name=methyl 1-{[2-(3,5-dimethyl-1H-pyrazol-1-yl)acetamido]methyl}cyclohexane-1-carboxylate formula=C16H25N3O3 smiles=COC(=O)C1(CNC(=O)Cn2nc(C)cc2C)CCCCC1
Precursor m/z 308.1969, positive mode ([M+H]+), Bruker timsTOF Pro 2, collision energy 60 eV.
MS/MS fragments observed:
- 77.039 34 = C6H5+
- 79.054 70 = C6H7+
- 80.050 30 = C5H6N+
- 82.065 53 = C5H8N+
- 93.070 23 = C7H9+
- 95.086 89 = C7H11+
- 97.077 31 = C5H9N2+
- 109.076 1000 = C6H9N2+
CCS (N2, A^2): 175.5
